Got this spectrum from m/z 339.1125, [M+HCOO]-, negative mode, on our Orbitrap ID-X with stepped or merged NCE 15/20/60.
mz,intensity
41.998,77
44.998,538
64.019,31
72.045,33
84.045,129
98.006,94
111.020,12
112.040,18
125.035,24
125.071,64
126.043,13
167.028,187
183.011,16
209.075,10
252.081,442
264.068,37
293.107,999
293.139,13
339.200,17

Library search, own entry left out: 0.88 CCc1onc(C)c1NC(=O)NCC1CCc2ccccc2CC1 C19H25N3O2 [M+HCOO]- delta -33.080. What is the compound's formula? C13H18N4O2S. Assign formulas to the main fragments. 293.107 C13H17N4O2S-; 167.028 C7H7N2OS-; 125.071 C6H9N2O-; 98.006 C4H4NS-; 84.045 C4H6NO-; 72.045 C3H6NO-; 64.019 C4H2N-; 41.998 CNO-. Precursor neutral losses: CH2O2 (formic acid from the adduct) to 293.107. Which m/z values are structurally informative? 41.998 = cyanate. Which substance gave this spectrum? 3-(5-ethyl-3-methyl-1,2-oxazol-4-yl)-1-[1-(5-methyl-1,3-thiazol-2-yl)ethyl]urea. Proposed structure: o1nc(C)c(NC(=O)NC(C)c2ncc(C)s2)c1CC.
